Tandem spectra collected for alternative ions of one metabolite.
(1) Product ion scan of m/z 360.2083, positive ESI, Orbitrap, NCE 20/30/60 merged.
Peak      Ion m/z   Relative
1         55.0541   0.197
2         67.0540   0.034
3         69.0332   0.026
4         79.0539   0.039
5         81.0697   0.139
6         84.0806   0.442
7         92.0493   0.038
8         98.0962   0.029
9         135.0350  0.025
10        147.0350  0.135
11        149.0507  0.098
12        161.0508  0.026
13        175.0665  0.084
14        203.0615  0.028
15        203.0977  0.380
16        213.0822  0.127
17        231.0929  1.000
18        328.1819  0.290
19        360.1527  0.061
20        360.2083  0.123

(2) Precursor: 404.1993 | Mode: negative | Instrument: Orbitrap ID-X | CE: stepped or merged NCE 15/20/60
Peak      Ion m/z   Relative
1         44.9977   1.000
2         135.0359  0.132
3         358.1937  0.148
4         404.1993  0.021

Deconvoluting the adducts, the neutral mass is 359.2010 from 360.2083 as [M+H]+, 359.2011 from 404.1993 as [M+HCOO]-.
FORMULA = C20H26FN3O2
FRAGMENTS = from the [M+HCOO]- precursor, 358.1937 C20H25FN3O2-, 135.0359 C7H4FN2-
SMILES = COC1CCCC1CNC(=O)C1CCN(c2ccc(C#N)cc2F)CC1
